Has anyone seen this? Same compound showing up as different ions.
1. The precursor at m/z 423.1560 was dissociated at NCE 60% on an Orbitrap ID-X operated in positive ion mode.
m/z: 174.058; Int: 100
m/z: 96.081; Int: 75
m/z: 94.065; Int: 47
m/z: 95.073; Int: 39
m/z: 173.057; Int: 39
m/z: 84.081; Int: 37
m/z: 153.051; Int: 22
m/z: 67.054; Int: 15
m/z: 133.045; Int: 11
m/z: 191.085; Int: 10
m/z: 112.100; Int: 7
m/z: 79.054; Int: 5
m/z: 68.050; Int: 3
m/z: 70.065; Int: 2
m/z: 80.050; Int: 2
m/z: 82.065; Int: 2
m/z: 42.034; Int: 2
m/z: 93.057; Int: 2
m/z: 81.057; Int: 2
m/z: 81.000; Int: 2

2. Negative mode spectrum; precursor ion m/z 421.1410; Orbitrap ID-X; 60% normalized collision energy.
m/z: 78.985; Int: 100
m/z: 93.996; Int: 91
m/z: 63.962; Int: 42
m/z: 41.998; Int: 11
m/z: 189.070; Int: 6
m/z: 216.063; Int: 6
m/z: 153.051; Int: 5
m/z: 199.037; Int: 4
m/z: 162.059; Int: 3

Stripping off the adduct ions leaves 422.1487 from 423.1560 as [M+H]+, 422.1483 from 421.1410 as [M-H]-.
{"formula": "C18H25F3N2O4S", "fragments": "from the [M-H]- precursor, 153.051 C9H7F2-; 93.996 CH4NO2S-; 78.985 CH3O2S-; 63.962 O2S-; 41.998 CNO-", "smiles": "COC1(CNC(=O)CCc2ccc(C(F)(F)F)cc2)CCN(S(C)(=O)=O)CC1"}
